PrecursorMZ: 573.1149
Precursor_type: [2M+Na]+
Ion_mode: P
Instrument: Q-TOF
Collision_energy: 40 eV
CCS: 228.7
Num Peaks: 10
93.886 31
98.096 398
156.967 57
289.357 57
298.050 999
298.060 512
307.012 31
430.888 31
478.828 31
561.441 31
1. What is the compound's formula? C14H13NO3S
2. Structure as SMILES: O=C(O)C1CCCN1C(=O)c1cc2ccccc2s1
3. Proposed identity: (2R)-1-(1-benzothiophene-2-carbonyl)pyrrolidine-2-carboxylic acid
